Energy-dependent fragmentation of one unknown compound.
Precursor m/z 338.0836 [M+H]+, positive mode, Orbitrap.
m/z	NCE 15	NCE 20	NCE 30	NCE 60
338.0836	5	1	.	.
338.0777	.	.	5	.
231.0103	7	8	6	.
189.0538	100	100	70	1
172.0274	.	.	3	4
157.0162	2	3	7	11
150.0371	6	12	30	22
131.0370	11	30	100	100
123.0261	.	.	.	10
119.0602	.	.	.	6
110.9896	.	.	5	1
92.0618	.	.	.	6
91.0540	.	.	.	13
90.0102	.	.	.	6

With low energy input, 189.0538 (C6H10ClN4O+) is the prominent product ion; with high energy input, 131.0370 (C5H8ClN2+) is.
formula	C14H16ClN5OS
smiles	Cc1ccc(NC(=S)NNC(=O)c2c(Cl)c(C)nn2C)cc1
